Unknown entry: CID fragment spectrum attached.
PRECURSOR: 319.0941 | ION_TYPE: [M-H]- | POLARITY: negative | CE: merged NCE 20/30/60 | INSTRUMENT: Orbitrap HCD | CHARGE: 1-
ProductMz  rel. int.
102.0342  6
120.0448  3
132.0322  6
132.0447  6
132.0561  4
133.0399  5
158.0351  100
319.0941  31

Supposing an [M-H]- ion, M works out to 319.0941 + 1.0073 = 320.1014 Da.
The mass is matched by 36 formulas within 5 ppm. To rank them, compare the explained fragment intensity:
C11H13ClN10 +0.2 ppm, 100%
C13H16ClF3N4 -0.6 ppm, 100%
C11H12F4N6O +1.6 ppm, 100%
C16H12N6O2 -2.5 ppm, 100%
C13H21FN2O2S2 -4.6 ppm, 97%
While C16H12N6O2 and C11H13ClN10 explain an equal share of the peaks, the assignment goes to C16H12N6O2 (-2.5 ppm, RDBE 14).
Observed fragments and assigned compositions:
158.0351 C8H4N3O-, loss of C8H7N3O
132.0561 C7H6N3-, loss of C9H5N3O2
102.0342 C7H4N-, loss of C9H7N5O2
So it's c12ccccc1c(=O)n(CC(=O)Nc1nc3ccccc3[nH]1)nn2, which fits C16H12N6O2.
